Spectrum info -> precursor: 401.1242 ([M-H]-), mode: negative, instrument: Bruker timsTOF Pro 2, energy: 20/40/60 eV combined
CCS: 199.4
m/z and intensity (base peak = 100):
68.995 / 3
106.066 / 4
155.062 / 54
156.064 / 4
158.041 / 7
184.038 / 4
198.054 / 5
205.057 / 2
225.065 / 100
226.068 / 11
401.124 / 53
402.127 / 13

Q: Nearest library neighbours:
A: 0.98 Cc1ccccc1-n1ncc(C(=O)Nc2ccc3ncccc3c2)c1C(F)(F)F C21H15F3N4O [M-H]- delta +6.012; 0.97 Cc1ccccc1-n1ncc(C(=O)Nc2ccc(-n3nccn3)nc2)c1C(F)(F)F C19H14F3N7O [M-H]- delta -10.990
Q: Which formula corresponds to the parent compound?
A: C20H17F3N4O2
Q: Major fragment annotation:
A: 225.065 C11H8F3N2-; 155.062 C10H7N2-; 106.066 C7H8N-
Q: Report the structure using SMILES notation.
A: Cc1ccccc1-n1ncc(C(=O)Nc2ccc(CC(N)=O)cc2)c1C(F)(F)F
